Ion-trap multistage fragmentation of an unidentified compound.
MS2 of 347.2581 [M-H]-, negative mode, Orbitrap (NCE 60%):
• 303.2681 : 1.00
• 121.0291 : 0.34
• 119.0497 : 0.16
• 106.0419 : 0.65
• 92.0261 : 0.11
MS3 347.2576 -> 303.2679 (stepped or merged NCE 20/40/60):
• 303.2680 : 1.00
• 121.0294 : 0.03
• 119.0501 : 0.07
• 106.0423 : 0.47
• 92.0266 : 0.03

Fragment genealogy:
C22H35O3- -(CO2)-> C21H35O-
Which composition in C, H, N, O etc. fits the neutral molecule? C22H36O3. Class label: Benzenoids > Benzene and substituted derivatives > Benzoic acids and derivatives. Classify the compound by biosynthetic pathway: Polyketides > Aromatic polyketides > Catechols with side chains. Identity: Anacardic acid. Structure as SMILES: CCCCCCCCCCCCCCCc1cccc(O)c1C(=O)O. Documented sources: Anacardium occidentale, Ginkgo biloba and others.
